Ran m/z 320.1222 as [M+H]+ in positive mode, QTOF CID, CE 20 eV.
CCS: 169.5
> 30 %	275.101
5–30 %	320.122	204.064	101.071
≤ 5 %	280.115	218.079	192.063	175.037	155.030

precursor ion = C13H17F3N3O3+
formula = C13H16F3N3O3
rdbe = 6
groups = amide, tertiary amine, benzene ring, trifluoromethyl
smiles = c1(OC(F)(F)F)ccccc1CNC(=O)CN(C)CC(N)=O
name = 2-[(carbamoylmethyl)(methyl)amino]-N-{[2-(trifluoromethoxy)phenyl]methyl}acetamide
